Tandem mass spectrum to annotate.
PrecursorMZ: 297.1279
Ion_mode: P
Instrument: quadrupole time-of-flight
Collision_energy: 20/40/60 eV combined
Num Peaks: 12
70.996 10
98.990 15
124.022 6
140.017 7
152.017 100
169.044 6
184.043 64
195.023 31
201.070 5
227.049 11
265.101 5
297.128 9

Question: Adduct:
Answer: [M+H]+
Question: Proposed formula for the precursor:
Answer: C14H21N2O3S+
Question: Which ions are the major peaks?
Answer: 227.049 C9H11N2O3S+; 201.070 C8H13N2O2S+; 195.023 C8H7N2O2S+; 184.043 C8H10NO2S+; 169.044 C7H9N2OS+; 152.017 C7H6NOS+; 140.017 C6H6NOS+; 124.022 C6H6NS+
Question: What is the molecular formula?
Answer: C14H20N2O3S
Question: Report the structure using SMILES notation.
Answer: COC(=O)c1nc(CCNC(=O)C(C)C2CC2)sc1C
Question: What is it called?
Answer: methyl 2-[2-(2-cyclopropylpropanamido)ethyl]-5-methyl-1,3-thiazole-4-carboxylate
